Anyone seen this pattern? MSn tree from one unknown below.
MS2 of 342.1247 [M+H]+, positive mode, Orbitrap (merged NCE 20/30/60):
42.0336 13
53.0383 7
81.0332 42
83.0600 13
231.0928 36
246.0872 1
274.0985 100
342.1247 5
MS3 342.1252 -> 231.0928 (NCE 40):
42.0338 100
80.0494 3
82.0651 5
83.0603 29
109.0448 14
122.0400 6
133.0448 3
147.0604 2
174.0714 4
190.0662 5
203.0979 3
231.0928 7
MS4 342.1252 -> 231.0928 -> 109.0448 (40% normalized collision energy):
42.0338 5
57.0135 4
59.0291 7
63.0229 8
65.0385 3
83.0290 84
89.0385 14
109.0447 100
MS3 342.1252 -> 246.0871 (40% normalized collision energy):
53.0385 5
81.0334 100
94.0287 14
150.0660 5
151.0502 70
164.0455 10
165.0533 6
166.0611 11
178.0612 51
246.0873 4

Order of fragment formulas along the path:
C18H17FN3O3+ -(C5H5NO2)-> C13H12FN2O+ -(C6H6N2O)-> C7H6F+
C18H17FN3O3+ -(C6H5F)-> C12H12N3O3+
formula: C18H16FN3O3
smiles: CN1C(=O)NC(c2ccc(F)cc2)C2=C1CN(Cc1ccco1)C2=O
